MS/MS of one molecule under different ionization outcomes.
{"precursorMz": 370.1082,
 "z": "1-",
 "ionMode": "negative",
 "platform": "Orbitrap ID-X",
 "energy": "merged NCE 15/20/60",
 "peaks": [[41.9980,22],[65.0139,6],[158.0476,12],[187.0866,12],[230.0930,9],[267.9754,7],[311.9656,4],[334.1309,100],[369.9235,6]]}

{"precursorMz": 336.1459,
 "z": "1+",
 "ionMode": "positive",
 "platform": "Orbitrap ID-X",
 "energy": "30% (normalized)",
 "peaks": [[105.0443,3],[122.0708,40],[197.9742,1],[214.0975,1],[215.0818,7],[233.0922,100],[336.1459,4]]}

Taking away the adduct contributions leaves 335.1388 from 370.1082 as [M+Cl]-; 335.1386 from 336.1459 as [M+H]+.
Molecular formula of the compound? C18H17N5O2
Label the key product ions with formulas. from the [M+H]+ precursor, 215.0818 C12H11N2O2+, 122.0708 C6H8N3+, 105.0443 C6H5N2+
Give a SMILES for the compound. c1c(OCC)cccc1-c1cc(C(=O)NN=Cc2cccnc2)[nH]n1
Name: 3-(3-ethoxyphenyl)-N'-(3-pyridinylmethylene)-1H-pyrazole-5-carbohydrazide
